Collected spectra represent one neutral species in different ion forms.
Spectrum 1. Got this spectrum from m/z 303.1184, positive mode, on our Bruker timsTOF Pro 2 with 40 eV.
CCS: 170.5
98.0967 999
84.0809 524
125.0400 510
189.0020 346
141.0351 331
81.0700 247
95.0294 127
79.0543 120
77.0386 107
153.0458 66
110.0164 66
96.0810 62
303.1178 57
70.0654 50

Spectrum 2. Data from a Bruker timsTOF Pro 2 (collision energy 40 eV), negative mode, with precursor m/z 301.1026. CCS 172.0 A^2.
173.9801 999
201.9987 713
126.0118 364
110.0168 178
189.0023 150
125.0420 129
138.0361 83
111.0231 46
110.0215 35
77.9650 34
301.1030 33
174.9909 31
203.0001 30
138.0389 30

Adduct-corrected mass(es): 302.1111 from 303.1184 as [M+H]+; 302.1099 from 301.1026 as [M-H]-.
1. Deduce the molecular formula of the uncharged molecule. C13H19FN2O3S
2. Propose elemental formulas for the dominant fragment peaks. from the [M+H]+ precursor, 189.0020 C7H6FO3S+, 125.0400 C7H6FO+, 98.0967 C6H12N+, 84.0809 C5H10N+, 81.0700 C6H9+
3. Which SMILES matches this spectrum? N(CC1CCCCN1)S(=O)(=O)c1ccc(OC)c(F)c1
